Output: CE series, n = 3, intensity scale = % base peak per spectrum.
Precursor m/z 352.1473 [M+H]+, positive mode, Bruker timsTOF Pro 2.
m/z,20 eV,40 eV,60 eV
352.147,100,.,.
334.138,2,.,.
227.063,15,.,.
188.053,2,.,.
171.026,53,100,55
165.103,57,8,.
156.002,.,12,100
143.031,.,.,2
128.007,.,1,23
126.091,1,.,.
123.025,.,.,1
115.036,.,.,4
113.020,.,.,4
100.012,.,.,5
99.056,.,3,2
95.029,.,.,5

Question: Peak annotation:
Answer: 171.026 C8H5F2O2+
Question: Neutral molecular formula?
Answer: C17H19F2N3O3
Question: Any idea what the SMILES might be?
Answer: COc1c(F)ccc(F)c1C(=O)NC1CCC(Cc2nnc(C)o2)C1
Question: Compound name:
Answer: 3,6-difluoro-2-methoxy-N-[(1S,3R)-3-[(5-methyl-1,3,4-oxadiazol-2-yl)methyl]cyclopentyl]benzamide
